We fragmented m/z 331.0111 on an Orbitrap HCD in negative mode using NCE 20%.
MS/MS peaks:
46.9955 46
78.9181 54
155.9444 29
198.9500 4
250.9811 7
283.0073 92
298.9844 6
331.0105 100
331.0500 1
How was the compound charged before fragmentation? [M-H]-. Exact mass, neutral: 332.0194. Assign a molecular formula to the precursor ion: C12H16BrN2O2S-. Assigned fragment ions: 283.0073 C11H12BrN2O2-; 250.9811 C10H8BrN2O-; 155.9444 C5H3BrN-; 78.9181 Br-; 46.9955 CH3S-. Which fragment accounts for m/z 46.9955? CH3S-. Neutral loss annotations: CH4S (methanethiol) to 283.0073. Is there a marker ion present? 78.9181 = bromide. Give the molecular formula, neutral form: C12H17BrN2O2S. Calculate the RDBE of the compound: 5. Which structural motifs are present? amide, methoxy, thioether, pyridine, aryl bromide. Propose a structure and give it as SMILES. COC(CCSC)CNC(=O)c1cncc(Br)c1.
